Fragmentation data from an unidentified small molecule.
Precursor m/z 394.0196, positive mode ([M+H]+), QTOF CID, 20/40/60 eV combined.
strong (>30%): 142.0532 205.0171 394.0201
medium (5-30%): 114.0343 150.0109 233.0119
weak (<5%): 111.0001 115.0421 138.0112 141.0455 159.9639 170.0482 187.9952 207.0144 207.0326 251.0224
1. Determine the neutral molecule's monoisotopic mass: 393.0121
2. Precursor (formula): C15H13ClN5O2S2+
3. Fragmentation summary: 233.0119 C11H6ClN2O2+, 142.0532 C9H6N2+, 141.0455 C9H5N2+
4. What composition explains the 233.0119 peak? C11H6ClN2O2+
5. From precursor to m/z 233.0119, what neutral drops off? C4H7N3S2
6. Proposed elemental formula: C15H12ClN5O2S2
7. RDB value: 12
8. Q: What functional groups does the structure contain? amide, thioether, benzene ring, aryl chloride
9. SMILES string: CCSc1nnc(NC(=O)c2nn(-c3cccc(Cl)c3)ccc2=O)s1
